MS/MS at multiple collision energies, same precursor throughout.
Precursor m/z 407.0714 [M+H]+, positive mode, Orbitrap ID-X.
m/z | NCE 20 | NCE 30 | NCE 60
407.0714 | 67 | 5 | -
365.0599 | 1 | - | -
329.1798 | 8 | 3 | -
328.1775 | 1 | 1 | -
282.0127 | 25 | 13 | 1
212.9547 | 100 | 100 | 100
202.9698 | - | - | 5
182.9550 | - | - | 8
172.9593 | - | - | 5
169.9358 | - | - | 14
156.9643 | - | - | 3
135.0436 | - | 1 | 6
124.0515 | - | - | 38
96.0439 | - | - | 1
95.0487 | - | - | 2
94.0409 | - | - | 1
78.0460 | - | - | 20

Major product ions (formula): 282.0127 C12H13BrNO2+; 212.9547 C8H6BrO2+; 78.0460 C6H6+
Deduce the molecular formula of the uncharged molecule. C17H19BrN4O3
What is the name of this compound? N-{1-[1-(2-bromo-5-methoxybenzoyl)pyrrolidin-3-yl]-1H-pyrazol-4-yl}acetamide
Proposed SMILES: COc1ccc(Br)c(C(=O)N2CCC(n3cc(NC(C)=O)cn3)C2)c1
